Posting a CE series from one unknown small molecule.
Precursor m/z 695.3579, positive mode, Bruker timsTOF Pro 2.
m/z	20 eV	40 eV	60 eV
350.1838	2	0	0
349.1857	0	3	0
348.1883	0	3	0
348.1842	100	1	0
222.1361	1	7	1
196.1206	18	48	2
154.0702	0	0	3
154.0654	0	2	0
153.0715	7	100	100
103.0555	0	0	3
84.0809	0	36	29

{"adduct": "[2M+H]+", "formula": "C17H22FN5O2", "smiles": "COc1cccc(F)c1C(C)NC(=O)c1cn(C2CCNCC2)nn1"}
